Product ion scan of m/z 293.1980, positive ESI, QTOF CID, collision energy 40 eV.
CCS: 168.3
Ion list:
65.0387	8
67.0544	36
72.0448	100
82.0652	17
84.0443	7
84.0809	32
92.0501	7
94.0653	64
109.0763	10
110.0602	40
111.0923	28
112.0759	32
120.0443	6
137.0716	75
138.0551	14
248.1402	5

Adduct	[M+H]+
Formula	C15H24N4O2
Smiles	CN(C)C(=O)N1CCC(c2nc(C3CC3(C)C)no2)CC1
